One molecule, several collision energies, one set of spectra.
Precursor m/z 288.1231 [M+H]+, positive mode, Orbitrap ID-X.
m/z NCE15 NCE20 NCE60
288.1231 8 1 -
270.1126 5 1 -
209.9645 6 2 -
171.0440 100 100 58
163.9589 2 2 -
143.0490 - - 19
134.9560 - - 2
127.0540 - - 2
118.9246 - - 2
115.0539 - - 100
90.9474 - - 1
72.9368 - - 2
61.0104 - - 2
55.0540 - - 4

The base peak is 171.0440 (C11H7O2+) when the collision energy is low and 115.0539 (C9H7+) when it is high.
Q: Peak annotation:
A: 171.0440 C11H7O2+, 143.0490 C10H7O+, 115.0539 C9H7+
Q: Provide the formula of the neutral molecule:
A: C16H17NO4
Q: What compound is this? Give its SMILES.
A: O=C(O)CCCCNC(=O)c1occc1-c1ccccc1
